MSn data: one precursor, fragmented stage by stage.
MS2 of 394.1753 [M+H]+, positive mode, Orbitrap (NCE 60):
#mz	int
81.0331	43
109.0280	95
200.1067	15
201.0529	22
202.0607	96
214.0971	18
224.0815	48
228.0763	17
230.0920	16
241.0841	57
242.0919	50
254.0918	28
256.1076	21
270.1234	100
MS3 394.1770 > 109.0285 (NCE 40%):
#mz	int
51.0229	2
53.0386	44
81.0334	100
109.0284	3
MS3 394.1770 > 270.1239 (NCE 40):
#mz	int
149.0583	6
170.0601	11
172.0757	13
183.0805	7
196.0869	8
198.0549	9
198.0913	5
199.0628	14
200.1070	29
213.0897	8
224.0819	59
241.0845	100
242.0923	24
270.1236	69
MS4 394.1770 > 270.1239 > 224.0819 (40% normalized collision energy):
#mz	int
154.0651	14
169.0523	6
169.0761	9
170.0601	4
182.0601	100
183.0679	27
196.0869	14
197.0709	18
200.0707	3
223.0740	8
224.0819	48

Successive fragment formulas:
C22H24N3O4+ -(C16H19N3O2)-> C6H5O2+
Which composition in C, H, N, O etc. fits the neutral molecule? C22H23N3O4
Class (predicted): Pyrimidines and pyrimidine derivatives
Please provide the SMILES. c1nc(N)nc(-c2ccc(OCC(=C)C)cc2O)c1Oc1ccccc1OCC
